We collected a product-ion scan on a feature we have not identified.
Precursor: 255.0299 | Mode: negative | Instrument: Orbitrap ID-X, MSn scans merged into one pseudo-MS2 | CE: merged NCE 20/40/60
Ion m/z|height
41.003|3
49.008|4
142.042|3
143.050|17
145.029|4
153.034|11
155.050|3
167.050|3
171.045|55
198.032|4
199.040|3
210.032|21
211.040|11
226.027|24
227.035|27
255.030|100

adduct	[M-H]-
neutral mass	256.0372
fragments	227.035 C13H7O4-; 226.027 C13H6O4-; 211.040 C13H7O3-; 210.032 C13H6O3-; 198.032 C12H6O3-; 167.050 C12H7O-
neutral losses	CO (carbon monoxide) to 227.035
formula	C14H8O5
rdbe	11
smiles	O=C1c2ccccc2C(=O)c2c1cc(O)c(O)c2O
name	Anthragallol
main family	Rubiaceae
